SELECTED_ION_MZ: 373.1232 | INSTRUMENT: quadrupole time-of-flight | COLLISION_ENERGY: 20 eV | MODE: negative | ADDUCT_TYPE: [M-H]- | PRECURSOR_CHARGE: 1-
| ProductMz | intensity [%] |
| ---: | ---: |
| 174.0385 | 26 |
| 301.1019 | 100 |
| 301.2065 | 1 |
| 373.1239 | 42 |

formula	C19H22N2O4S
rdbe	10
smiles	C(=O)(O)CCN(CC1CCCO1)C(=O)c1csc(-c2ccccc2C)n1
